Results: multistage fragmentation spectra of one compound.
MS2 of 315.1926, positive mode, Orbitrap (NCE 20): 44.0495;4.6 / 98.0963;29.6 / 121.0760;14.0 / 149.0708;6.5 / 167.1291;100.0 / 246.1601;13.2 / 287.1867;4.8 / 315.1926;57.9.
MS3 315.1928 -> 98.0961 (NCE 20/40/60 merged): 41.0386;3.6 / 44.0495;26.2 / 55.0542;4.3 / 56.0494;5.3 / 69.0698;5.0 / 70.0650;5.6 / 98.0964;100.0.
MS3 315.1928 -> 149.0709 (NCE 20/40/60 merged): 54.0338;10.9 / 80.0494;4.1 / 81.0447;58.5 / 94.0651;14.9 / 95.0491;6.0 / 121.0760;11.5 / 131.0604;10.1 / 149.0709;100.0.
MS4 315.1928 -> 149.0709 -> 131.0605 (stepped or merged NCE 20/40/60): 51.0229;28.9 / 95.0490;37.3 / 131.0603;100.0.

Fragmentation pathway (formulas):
C16H23N6O+ -(C10H11N5O)-> C6H12N+
C16H23N6O+ -(C8H14N4)-> C8H9N2O+ -(H2O)-> C8H7N2+
Q: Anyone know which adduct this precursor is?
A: [M+H]+
Q: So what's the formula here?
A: C16H22N6O
Q: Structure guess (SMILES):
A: n1nccn1CC1CCCN(C(=O)C2CCc3cn[nH]c3C2)C1
